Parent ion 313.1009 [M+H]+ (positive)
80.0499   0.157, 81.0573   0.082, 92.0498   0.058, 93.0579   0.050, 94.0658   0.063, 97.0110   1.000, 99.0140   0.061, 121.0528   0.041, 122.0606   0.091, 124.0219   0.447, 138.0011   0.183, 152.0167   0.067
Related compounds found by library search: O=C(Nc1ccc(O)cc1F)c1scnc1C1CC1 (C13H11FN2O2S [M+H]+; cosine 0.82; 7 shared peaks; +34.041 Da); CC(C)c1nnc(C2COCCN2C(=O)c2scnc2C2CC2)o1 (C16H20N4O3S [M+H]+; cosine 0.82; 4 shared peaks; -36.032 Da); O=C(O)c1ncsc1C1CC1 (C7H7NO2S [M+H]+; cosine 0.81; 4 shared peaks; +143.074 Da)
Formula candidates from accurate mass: C12H19F2O5P (-0.6 ppm), C10H16N8S2 (-1.0 ppm), C17H16N2O2S (+1.2 ppm); 57 CHNOPSFCl formulas within 10 ppm
What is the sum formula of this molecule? C17H16N2O2S
Can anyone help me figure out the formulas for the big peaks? 138.0011 C6H4NOS+, 124.0219 C6H6NS+, 122.0606 C7H8NO+
Please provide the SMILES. C#CCOc1ccc(N(C)C(=O)c2scnc2C2CC2)cc1
MS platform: Bruker timsTOF Pro 2
Collision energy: 60 eV
CCS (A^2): 175.3
